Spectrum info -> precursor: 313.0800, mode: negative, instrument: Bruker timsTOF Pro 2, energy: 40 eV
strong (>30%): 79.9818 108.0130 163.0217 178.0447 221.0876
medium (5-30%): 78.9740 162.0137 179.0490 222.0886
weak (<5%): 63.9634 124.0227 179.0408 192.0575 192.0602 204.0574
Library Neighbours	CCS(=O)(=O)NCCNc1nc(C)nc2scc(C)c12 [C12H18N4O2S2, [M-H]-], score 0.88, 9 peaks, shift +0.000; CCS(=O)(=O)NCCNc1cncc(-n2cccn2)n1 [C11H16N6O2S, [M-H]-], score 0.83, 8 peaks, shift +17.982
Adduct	[M-H]-
Formula	C12H18N4O2S2
Fragments	178.0447 C8H8N3S-; 108.0130 C2H6NO2S-; 79.9818 H2NO2S-
Smiles	CCc1cc2c(NCCNS(=O)(=O)CC)ncnc2s1
Name	N-[2-({6-ethylthieno[2,3-d]pyrimidin-4-yl}amino)ethyl]ethane-1-sulfonamide
